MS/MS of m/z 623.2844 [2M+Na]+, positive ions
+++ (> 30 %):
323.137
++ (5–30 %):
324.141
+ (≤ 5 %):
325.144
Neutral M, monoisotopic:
300.1474
Composition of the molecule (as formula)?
C17H20N2O3
Q: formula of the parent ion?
C34H40N4NaO6+
Instrument:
Bruker timsTOF Pro 2
CE:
20 eV
CCS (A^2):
248.6
